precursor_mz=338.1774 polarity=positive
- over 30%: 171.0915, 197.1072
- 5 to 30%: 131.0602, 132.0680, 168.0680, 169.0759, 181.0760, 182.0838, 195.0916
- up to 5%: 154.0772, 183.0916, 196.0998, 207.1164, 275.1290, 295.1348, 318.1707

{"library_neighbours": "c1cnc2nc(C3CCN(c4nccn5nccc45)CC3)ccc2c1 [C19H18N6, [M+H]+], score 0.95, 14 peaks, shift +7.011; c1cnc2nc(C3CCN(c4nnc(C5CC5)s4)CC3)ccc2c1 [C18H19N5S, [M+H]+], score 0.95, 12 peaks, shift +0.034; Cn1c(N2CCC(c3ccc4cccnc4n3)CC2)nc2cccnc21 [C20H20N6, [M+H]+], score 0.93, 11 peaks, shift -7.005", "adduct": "[M+H]+", "neutral_mass": "337.1703", "candidate_formulas": "C15H25F2NO5 (+0.1 ppm), C19H20FN5 (-0.4 ppm), C13H28ClN5OS (-0.6 ppm), C16H26F3NOS (+4.2 ppm), C14H23N7OS (+4.9 ppm); 17 CHNOPSFCl formulas within 5 ppm", "formula": "C19H20FN5", "fragments": "197.1072 C13H13N2+, 195.0916 C13H11N2+, 171.0915 C11H11N2+, 169.0759 C11H9N2+, 131.0602 C8H7N2+", "groups": "pyridine, piperidine, pyrimidine, aryl fluoride", "smiles": "CCc1ncnc(N2CCC(c3ccc4cccnc4n3)CC2)c1F", "instrument": "Orbitrap ID-X", "collision_energy": "NCE 60"}
